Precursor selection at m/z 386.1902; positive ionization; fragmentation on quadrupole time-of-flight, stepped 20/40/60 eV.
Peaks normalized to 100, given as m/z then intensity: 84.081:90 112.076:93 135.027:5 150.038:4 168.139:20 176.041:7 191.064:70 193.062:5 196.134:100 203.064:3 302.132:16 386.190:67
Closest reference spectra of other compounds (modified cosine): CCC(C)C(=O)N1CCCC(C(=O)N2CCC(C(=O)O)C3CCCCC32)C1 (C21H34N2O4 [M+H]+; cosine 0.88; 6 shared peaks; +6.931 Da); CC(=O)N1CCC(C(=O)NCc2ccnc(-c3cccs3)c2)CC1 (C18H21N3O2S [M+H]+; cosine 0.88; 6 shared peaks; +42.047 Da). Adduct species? [M+H]+. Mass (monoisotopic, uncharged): 385.1824. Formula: C21H27N3O2S. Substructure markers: 84.081 = tetrahydropyridinium (piperidine type). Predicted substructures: amide, benzene ring, piperidine, thiazole. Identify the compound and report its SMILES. CCC(C)C(=O)N1CCCC(C(=O)N(C)c2ncc(-c3ccccc3)s2)C1. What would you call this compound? N-methyl-1-(2-methylbutanoyl)-N-(5-phenyl-1,3-thiazol-2-yl)piperidine-3-carboxamide.
